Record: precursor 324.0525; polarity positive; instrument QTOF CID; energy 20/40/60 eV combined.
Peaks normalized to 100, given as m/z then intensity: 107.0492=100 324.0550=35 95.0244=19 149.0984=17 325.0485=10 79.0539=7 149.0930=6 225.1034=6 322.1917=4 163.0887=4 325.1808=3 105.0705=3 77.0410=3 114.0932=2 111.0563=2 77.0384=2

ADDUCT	[M+Na]+
CANDIDATE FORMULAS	C13H17ClNO3P (-0.6 ppm), C10H15ClF3N3S (+1.8 ppm), C12H15NO6S (+4.2 ppm), C20H12ClN (-8.5 ppm), C13H16FNO2S2 (+8.7 ppm); 48 CHNOPSFCl formulas within 10 ppm
FORMULA	C12H15NO6S
FRAGMENTS	107.0492 C7H7O+; 79.0539 C6H7+
SMILES	O=C(O)CCNS(=O)(=O)c1ccc2c(c1)OCCCO2
